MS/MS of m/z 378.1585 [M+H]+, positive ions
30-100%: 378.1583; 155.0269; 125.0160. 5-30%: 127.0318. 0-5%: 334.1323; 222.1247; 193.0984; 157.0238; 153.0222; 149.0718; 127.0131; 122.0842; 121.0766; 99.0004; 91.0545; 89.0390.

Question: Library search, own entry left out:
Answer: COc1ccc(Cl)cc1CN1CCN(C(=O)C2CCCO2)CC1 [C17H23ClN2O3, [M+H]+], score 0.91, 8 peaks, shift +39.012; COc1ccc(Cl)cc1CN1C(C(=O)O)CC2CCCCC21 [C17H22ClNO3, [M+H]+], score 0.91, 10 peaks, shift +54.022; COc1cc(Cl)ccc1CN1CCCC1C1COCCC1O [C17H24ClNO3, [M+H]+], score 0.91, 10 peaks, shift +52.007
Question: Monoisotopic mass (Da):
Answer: 377.1506
Question: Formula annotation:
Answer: C19H24ClN3O3
Question: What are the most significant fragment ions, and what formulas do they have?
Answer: 155.0269 C8H8ClO+; 127.0318 C7H8Cl+; 125.0160 C7H6Cl+
Question: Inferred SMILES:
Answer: COc1ccc(Cl)cc1CN(C)C(=O)c1c2c(nn1C)C(C)OC(C)C2
Question: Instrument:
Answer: Bruker timsTOF Pro 2
Question: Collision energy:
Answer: 20/40/60 eV combined
Question: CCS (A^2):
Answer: 184.4
